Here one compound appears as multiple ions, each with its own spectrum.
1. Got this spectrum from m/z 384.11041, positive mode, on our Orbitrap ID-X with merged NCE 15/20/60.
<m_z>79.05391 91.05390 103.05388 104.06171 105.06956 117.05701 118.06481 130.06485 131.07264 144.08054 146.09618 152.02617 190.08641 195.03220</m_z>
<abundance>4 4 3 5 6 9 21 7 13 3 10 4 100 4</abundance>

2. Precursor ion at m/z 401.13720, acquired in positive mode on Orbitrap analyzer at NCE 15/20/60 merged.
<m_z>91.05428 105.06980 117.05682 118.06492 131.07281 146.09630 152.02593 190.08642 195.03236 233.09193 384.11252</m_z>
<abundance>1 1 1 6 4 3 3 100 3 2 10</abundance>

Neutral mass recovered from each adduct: 383.1031 from 384.11041 as [M+H]+; 383.1034 from 401.13720 as [M+NH4]+.
What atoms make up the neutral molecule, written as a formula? C20H18ClN3O3
Annotate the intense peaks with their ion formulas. from the [M+H]+ precursor, 190.08641 C11H12NO2+, 146.09618 C10H12N+, 131.07264 C9H9N+, 118.06481 C8H8N+, 117.05701 C8H7N+
SMILES: c1cc(Cl)cc2cc(C(=O)NC(C)c3cccc(N4CCOC4=O)c3)[nH]c12
